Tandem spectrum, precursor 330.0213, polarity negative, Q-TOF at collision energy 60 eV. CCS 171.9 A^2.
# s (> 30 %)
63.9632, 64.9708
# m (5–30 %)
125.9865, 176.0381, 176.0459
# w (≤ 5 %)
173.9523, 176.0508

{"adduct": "[M-H]-", "formula": "C13H14ClNO5S", "precursor_ion": "C13H13ClNO5S-", "smiles": "O=C(O)c1cc(Cl)cc(S(=O)(=O)N2CC3COCC3C2)c1"}
